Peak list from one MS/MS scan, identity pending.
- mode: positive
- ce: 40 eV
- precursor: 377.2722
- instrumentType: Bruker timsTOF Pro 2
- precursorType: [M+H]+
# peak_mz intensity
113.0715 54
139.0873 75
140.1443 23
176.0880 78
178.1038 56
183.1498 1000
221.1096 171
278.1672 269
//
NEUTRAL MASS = 376.2638
FRAGMENTS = 278.1672 C15H21FN3O+, 221.1096 C12H14FN2O+, 183.1498 C10H19N2O+, 176.0880 C11H11FN+, 139.0873 C7H11N2O+
FORMULA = C21H33FN4O
RDBE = 7
SMILES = C1C(CNC(=O)NCCCN2CCCCC2C)CCN1c1ccc(F)cc1
